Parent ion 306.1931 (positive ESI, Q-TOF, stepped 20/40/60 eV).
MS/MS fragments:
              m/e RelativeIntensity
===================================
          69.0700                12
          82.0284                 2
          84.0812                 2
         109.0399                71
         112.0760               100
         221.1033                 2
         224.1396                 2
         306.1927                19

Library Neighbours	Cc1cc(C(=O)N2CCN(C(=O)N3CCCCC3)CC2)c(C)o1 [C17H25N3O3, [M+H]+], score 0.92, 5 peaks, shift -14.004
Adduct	[M+H]+
Candidate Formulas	C12H24FN5O3 (-1.6 ppm), C15H23N5O2 (+2.1 ppm), C10H23F4N5O (+6.4 ppm), C14H27NO6 (+6.5 ppm); 10 CHNOPSFCl formulas within 10 ppm
Formula	C15H23N5O2
Groups	amide, urea, piperidine, piperazine, pyrazole
Smiles	Cn1cc(C(=O)N2CCN(C(=O)N3CCCCC3)CC2)cn1
